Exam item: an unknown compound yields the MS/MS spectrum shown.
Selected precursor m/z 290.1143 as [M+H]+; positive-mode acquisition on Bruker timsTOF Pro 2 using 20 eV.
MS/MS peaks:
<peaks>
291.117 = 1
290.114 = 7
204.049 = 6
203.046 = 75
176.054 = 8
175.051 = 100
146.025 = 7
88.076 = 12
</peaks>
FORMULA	C14H15N3O4
GROUPS	amide, benzene ring, morpholine, pyrimidine
SMILES	O=C(Cn1c(=O)[nH]c2ccccc2c1=O)N1CCOCC1
